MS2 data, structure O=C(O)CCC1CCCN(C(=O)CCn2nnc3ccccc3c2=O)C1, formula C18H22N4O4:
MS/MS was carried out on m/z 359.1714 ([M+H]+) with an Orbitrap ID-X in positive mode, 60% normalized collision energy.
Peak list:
Ion m/z,Intensity (%),Annotation
96.080,100,C6H10N+
95.085,83,C7H11+
81.070,50,C6H9+
67.054,34,C5H7+
138.091,29,C8H12NO+
56.049,29,C3H6N+
121.028,25,
140.107,24,C8H14NO+
97.064,17,C6H9O+
123.080,17,C8H11O+
70.065,14,C4H8N+
146.060,14,C9H8NO+
